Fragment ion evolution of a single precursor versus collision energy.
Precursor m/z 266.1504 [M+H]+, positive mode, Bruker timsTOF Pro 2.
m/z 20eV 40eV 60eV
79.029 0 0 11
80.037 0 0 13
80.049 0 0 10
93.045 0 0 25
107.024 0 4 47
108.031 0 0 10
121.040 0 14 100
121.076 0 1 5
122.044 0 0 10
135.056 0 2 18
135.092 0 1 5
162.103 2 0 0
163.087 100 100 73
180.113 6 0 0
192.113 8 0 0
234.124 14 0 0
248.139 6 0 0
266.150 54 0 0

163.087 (C9H11N2O+) rules the low-energy spectrum, and 121.040 (C6H5N2O+) rules the high-energy one.
Formula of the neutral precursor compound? C13H19N3O3. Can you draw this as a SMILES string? COC(=O)CCNC(=O)c1cn2c(n1)CC(C)CC2. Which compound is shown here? methyl 3-({7-methyl-5H,6H,7H,8H-imidazo[1,2-a]pyridin-2-yl}formamido)propanoate.
